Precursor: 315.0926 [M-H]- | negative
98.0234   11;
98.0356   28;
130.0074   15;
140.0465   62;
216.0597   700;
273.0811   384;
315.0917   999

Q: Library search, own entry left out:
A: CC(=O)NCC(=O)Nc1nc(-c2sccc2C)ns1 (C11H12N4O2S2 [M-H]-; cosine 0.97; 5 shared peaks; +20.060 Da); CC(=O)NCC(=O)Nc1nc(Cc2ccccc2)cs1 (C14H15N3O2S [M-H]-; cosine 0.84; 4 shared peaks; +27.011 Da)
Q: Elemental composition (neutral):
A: C15H16N4O2S
Q: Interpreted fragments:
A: 273.0811 C13H13N4OS-, 216.0597 C11H10N3S-
Q: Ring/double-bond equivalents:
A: 10
Q: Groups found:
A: amide; benzene ring
Q: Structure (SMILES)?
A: CC(=O)NCC(=O)Nc1nnc(C2(c3ccccc3)CC2)s1
Q: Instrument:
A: Bruker timsTOF Pro 2
Q: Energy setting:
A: 20 eV
Q: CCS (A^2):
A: 183.0
